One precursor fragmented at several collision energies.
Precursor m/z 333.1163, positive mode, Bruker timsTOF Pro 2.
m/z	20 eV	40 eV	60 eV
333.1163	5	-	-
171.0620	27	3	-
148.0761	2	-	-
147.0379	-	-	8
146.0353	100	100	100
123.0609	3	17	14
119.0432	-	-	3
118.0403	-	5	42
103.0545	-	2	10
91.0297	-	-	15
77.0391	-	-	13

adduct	[M+H]+
formula	C16H14F2N4O2
name	N-{[2-(difluoromethoxy)-5-methylphenyl]methyl}pyrazolo[1,5-a]pyrimidine-3-carboxamide
smiles	Cc1ccc(OC(F)F)c(CNC(=O)c2cnn3cccnc23)c1
